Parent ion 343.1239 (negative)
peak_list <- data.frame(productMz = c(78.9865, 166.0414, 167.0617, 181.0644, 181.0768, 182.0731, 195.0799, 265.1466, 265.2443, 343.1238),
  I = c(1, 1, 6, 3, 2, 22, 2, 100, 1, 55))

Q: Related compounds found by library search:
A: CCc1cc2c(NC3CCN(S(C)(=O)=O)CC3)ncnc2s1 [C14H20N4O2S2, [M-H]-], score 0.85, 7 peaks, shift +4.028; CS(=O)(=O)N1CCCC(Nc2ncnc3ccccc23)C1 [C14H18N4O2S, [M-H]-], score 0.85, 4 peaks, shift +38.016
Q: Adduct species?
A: [M-H]-
Q: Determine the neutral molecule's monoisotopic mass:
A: 344.1307
Q: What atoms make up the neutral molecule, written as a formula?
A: C17H20N4O2S
Q: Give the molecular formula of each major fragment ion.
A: 265.1466 C16H17N4-, 182.0731 C11H8N3-, 167.0617 C11H7N2-
Q: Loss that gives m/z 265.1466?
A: CH2O2S
Q: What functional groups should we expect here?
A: nitrile, sulfonamide, benzene ring, pyridine, piperidine
Q: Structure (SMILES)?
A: Cc1cccc2c(NC3CCCN(S(C)(=O)=O)C3)c(C#N)cnc12
Q: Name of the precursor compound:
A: 4-[(1-methanesulfonylpiperidin-3-yl)amino]-8-methylquinoline-3-carbonitrile
Q: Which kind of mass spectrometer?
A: Bruker timsTOF Pro 2
Q: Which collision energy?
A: 20/40/60 eV combined
Q: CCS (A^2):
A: 180.2
